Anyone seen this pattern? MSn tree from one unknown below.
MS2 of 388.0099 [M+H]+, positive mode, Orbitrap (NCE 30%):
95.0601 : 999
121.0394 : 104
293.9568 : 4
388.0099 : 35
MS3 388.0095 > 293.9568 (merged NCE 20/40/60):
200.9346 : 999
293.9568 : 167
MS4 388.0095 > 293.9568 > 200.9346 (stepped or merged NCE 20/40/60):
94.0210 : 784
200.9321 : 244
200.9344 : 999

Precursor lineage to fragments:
C17H12BrFN3O2+ -(C5H6N2)-> C12H6BrFNO2+ -(C5H3NO)-> C7H3BrFO+
Formula	C17H11BrFN3O2
Smiles	O=C(Nc1cccnc1)c1cc(C(=O)c2c(F)cccc2Br)c[nH]1
Name	ERK5-IN-2
